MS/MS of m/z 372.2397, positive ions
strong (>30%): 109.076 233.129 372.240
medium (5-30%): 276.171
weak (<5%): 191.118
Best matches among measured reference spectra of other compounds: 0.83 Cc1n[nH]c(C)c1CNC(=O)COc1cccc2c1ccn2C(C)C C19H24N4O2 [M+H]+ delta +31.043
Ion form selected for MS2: [M+H]+
Molecular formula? C20H29N5O2
Fragment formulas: 276.171 C15H22N3O2+; 233.129 C13H17N2O2+; 109.076 C6H9N2+
Single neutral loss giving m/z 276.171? C5H8N2
Structure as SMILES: COCCn1nccc1C12CCC(C1)C2C(=O)N(C)Cc1cnn(C)c1C
Which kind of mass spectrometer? Bruker timsTOF Pro 2
Which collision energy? 20 eV
CCS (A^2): 192.5
